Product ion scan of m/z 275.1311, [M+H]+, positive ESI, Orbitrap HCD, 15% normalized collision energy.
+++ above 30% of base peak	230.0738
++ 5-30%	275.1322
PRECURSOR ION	C16H20ClN2+
FRAGMENTS	230.0738 C14H13ClN+
FORMULA	C16H19ClN2
RDBE	8
CLASS	Organoheterocyclic compounds > Pyridines and derivatives > Pheniramines
GROUPS	tertiary amine; benzene ring; pyridine; aryl chloride
SMILES	c1cc(C(CCN(C)C)c2ccccn2)ccc1Cl
NAME	Dexchlorpheniramine
